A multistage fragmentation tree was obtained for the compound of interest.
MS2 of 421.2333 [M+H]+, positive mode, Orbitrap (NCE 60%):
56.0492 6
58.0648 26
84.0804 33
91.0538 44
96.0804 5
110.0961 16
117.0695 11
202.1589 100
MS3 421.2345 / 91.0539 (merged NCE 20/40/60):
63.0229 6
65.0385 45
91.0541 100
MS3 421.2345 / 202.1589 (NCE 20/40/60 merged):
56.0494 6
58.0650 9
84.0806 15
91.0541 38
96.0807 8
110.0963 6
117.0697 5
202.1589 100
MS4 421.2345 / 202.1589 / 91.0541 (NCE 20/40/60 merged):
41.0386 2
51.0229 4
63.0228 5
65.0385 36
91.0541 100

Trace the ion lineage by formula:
C23H29N6O2+, minus C16H22N6O2 gives C7H7+
C23H29N6O2+, minus C9H9N5O2 gives C14H20N+, minus C7H13N gives C7H7+
1. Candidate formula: C23H28N6O2
2. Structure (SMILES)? Cc1cn2c3c(=O)[nH]c(=O)n(C)c3nc2n1CCN1CCC(Cc2ccccc2)CC1
